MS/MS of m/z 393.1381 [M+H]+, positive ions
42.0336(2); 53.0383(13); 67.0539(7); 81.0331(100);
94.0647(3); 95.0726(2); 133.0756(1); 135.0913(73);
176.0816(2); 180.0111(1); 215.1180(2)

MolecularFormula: C21H20N4O2S. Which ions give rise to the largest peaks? 135.0913 C8H11N2+, 94.0647 C6H8N+, 81.0331 C5H5O+, 53.0383 C4H5+. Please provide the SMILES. Cn1nc(CN(Cc2ccco2)C(=O)c2nc3ccccc3s2)c2c1CCC2. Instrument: Orbitrap ID-X. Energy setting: NCE 60%.
